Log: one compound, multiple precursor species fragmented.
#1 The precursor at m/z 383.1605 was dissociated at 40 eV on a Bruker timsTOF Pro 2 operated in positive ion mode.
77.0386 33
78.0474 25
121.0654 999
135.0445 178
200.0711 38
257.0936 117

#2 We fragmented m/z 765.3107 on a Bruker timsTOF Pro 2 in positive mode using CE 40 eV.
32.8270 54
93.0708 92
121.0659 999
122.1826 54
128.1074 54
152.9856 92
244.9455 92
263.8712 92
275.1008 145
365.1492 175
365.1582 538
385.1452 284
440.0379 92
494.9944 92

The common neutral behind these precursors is 382.1532 from 383.1605 as [M+H]+, 382.1517 from 765.3107 as [2M+H]+.
{"formula": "C21H22N2O5", "fragments": "from the [2M+H]+ precursor, 365.1492 C21H21N2O4+, 275.1008 C14H15N2O4+, 121.0659 C8H9O+, 93.0708 C7H9+", "smiles": "COc1ccc(CN2CC(C(=O)NCc3cccc(C(=O)O)c3)CC2=O)cc1"}
